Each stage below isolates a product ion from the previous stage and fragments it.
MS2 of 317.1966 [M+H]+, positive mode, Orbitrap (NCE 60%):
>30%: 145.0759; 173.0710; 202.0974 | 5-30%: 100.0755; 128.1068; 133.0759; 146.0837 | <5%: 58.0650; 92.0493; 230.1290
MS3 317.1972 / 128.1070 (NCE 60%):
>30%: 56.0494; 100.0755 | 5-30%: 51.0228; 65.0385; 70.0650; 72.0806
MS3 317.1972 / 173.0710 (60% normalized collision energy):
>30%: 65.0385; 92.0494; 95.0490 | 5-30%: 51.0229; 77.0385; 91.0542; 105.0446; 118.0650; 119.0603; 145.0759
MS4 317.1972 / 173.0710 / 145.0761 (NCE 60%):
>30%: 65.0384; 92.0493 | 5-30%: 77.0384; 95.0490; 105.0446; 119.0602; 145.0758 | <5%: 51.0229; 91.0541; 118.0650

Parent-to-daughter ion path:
C17H25N4O2+, minus C10H11N3O gives C7H14NO+
C17H25N4O2+, minus C7H16N2O gives C10H9N2O+, minus CO gives C9H9N2+
Which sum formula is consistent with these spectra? C17H24N4O2. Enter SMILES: Cc1nc2ccccc2n1CC(=O)NCCCN1CCOCC1.
